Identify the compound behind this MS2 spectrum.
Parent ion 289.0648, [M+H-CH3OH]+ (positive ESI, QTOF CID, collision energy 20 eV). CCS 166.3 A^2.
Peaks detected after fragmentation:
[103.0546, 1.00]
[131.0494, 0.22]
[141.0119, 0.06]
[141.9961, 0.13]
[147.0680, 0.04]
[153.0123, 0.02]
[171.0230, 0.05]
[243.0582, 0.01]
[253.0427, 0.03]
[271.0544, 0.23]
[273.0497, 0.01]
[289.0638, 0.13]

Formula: C15H16N2O4S
Smiles: O=C(NCc1nc(C(=O)O)cs1)C(C)(OC)c1ccccc1
